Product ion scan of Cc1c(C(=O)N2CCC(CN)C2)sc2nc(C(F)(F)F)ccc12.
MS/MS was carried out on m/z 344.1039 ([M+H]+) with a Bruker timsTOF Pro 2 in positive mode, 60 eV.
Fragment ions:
102.034/4; 146.007/8; 152.031/44; 166.013/14; 168.993/2; 172.037/100; 189.995/4; 196.004/31; 216.010/61 C9H5F3NS+; 244.005/68 C10H5F3NOS+
